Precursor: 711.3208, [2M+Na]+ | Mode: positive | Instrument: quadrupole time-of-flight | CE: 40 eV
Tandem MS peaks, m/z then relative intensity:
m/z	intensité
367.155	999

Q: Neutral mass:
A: 344.1649
Q: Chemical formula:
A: C18H21FN4O2
